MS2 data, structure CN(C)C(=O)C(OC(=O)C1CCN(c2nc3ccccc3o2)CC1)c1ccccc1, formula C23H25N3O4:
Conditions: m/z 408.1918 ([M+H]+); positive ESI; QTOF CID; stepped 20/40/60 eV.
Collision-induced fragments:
+++ (over 30%)	134.097 [C9H12N+], 408.192 [C23H26N3O4+]
++ (5 to 30%)	147.056 [C8H7N2O+], 201.103 [C12H13N2O+], 229.097 [C13H13N2O2+]
+ (up to 5%)	91.054 [C7H7+], 118.066 [C8H8N+], 162.092 [C10H12NO+], 173.072 [C10H9N2O+], 335.139 [C20H19N2O3+]
CCS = 190.6
